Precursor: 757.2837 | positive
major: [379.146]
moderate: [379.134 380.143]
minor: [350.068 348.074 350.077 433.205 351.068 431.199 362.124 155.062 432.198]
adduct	[2M+H]+
formula	C22H19FN2O3
smiles	CC(Oc1ccc(-c2ccccc2)cc1)C(=O)Nc1ccc(F)c(C(N)=O)c1
instrument	Bruker timsTOF Pro 2
collision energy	20 eV
ccs	266.2
